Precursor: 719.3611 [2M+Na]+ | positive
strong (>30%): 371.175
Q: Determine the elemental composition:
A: C19H25FN2O3
Q: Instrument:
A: Bruker timsTOF Pro 2
Q: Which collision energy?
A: 40 eV
Q: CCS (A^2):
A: 263.1
